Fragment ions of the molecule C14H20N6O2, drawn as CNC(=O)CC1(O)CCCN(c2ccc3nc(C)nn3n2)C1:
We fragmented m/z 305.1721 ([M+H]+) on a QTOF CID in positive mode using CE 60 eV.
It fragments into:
| m/z | relative abundance |
| :--- | :--- |
| 94.0405 | 75 |
| 95.0485 | 63 |
| 108.0563 | 40 |
| 108.0812 | 21 |
| 135.0672 | 999 |
| 162.0782 | 57 |
| 176.0943 | 70 |
| 232.1200 | 148 |
